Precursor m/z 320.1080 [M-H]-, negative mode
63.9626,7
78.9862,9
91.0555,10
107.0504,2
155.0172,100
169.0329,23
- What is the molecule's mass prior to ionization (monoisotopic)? 321.1147
- Candidate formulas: C15H19N3O3S (+1.8 ppm), C17H17F2NO3 (-7.4 ppm), C12H23N3O3S2 (-8.7 ppm); 51 CHNOPSFCl formulas within 10 ppm
- Molecular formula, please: C15H19N3O3S
- Write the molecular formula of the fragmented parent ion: C15H18N3O3S-
- Key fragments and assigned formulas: 169.0329 C8H9O2S-, 155.0172 C7H7O2S-, 91.0555 C7H7-, 78.9862 CH3O2S-, 63.9626 O2S-
- SMILES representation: Cc1ccc(S(=O)(=O)CC(C)NC(=O)c2ccnn2C)cc1
- Which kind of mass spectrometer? Bruker timsTOF Pro 2
- Collision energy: stepped 20/40/60 eV
- CCS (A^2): 167.3
